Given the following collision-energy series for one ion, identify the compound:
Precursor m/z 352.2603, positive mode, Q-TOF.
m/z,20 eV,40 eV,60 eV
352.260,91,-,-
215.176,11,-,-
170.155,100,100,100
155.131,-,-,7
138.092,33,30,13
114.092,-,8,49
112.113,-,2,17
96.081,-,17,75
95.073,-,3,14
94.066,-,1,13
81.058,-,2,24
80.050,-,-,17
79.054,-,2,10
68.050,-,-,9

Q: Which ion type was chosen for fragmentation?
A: [M+H]+
Q: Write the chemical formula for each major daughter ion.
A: 215.176 C11H23N2O2+, 170.155 C10H20NO+, 138.092 C8H12NO+, 114.092 C6H12NO+, 112.113 C7H14N+, 96.081 C6H10N+, 95.073 C6H9N+, 94.066 C6H8N+
Q: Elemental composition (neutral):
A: C19H33N3O3
Q: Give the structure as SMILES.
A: CCC(NC(=O)C(C(C)C)N1CC(C)OC(C)C1)c1c(C)noc1C
Q: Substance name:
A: N-[1-(3,5-dimethyl-1,2-oxazol-4-yl)propyl]-2-(2,6-dimethylmorpholin-4-yl)-3-methylbutanamide
